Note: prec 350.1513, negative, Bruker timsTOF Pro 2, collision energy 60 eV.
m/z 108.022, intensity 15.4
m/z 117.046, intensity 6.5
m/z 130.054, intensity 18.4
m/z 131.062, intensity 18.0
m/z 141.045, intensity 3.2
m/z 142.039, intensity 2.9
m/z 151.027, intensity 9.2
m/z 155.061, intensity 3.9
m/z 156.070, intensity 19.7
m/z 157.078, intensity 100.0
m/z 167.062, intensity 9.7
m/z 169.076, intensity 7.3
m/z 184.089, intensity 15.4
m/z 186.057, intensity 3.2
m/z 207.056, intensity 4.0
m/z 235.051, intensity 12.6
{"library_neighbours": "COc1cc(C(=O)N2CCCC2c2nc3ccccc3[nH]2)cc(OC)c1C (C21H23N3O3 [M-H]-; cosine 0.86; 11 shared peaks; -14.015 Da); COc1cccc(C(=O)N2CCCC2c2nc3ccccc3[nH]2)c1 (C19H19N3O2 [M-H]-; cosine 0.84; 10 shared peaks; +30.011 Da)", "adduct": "[M-H]-", "formula": "C20H21N3O3", "precursor_ion": "C20H20N3O3-", "fragments": "184.089 C11H10N3-, 157.078 C10H9N2-, 156.070 C10H8N2-, 131.062 C8H7N2-, 130.054 C8H6N2-", "rdbe": "12", "smiles": "COc1ccc(OC)c(C(=O)N2CCCC2c2nc3ccccc3[nH]2)c1"}
